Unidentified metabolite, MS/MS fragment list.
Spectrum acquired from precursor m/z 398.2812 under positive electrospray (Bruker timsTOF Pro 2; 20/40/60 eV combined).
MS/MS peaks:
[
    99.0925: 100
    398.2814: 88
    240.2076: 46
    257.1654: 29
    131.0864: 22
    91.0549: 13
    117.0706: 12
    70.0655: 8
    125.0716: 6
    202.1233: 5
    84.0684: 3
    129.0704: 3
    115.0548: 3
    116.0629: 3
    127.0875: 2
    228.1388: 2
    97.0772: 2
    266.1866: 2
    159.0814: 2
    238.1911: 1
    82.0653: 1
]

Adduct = [M+H]+
Formula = C24H35N3O2
Groups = amide; tertiary amine; benzene ring; piperazine
Smiles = CC1CCCC(NC(=O)CN2CCN(C(=O)CC3CC3c3ccccc3)CC2)C1
